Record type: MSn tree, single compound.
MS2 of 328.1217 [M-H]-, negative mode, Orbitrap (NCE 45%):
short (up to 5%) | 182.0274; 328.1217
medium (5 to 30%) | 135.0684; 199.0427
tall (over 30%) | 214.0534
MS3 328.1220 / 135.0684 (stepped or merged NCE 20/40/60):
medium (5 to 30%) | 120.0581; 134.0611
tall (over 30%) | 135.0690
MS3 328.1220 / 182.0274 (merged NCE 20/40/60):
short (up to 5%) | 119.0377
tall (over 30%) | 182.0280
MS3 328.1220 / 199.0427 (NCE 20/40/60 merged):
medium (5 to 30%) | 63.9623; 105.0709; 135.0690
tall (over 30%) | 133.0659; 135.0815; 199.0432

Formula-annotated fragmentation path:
C15H22NO5S-, minus C7H14O3 gives C8H8NO2S-
C15H22NO5S-, minus C6H11NO2 gives C9H11O3S-
Formula: C15H23NO5S
Smiles: COc1cc(C)c(C)cc1S(=O)(=O)NCC1(O)CCOCC1
